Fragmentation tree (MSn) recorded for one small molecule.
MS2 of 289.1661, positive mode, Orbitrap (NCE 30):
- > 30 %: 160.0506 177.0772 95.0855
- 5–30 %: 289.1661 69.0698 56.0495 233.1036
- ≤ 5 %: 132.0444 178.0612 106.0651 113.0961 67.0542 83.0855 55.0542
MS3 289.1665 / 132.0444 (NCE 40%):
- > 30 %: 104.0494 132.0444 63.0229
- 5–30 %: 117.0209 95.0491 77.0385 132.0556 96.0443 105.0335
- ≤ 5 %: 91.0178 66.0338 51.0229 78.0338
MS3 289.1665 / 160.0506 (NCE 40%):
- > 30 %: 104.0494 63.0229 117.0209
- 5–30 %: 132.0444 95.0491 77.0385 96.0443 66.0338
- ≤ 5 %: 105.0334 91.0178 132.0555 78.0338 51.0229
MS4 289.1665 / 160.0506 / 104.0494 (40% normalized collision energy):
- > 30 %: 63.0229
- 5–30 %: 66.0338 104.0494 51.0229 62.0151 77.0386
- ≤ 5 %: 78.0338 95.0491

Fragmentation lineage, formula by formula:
C15H21N4O2+, minus C7H15NO gives C8H6N3O+, minus CN2O gives C7H6N+
1. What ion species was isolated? [M+H]+
2. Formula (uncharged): C15H20N4O2
3. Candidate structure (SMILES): Cn1nnc2cc(C(=O)NC3CCOC(C)(C)C3)ccc21
